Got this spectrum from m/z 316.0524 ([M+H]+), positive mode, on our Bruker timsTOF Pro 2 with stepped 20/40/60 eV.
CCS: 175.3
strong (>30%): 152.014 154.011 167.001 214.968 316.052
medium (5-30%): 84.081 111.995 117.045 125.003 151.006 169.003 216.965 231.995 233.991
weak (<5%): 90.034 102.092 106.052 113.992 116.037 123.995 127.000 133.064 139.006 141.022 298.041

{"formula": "C12H14ClN3O3S", "smiles": "CC1(O)CC(NS(=O)(=O)c2c[nH]c3ncc(Cl)cc23)C1", "name": "5-chloro-N-[(1r,3s)-3-hydroxy-3-methylcyclobutyl]-1H-pyrrolo[2,3-b]pyridine-3-sulfonamide"}
